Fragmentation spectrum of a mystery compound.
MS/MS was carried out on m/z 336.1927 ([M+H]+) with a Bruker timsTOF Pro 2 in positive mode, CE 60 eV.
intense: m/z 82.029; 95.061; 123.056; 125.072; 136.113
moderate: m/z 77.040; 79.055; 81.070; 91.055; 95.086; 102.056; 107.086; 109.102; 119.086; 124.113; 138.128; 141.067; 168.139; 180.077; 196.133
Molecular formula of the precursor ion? C17H26N3O4+
Which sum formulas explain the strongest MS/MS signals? 125.072 C6H9N2O+, 123.056 C6H7N2O+, 95.061 C5H7N2+
What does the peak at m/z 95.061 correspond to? C5H7N2+
Give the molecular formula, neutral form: C17H25N3O4
What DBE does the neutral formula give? 7
Which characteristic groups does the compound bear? ester; methoxy; tertiary amine; pyrrolidine; pyrimidine
Structure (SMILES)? COC(=O)C1CC2CCCCC2N1Cc1cc(=O)n(C)c(=O)n1C
